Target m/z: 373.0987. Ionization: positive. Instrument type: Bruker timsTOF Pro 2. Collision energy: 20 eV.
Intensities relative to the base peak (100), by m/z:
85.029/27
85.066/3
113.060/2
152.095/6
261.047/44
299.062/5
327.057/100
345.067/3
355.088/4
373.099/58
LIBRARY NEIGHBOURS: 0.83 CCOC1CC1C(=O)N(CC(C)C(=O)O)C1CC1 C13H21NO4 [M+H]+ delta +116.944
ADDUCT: [M+H]+
NEUTRAL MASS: 372.0911
CANDIDATE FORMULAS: C16H27Cl2FS2 (-0.3 ppm), C24H17ClO2 (-0.8 ppm), C16H21ClN2O4S (+1.0 ppm), C15H10F2N8O2 (+5.2 ppm); 155 CHNOPSFCl formulas within 10 ppm
FORMULA: C16H21ClN2O4S
GROUPS: amide; sulfonamide; benzene ring; piperazine; aryl chloride
SMILES: CCOC1CC1C(=O)N1CCN(S(=O)(=O)c2ccccc2Cl)CC1
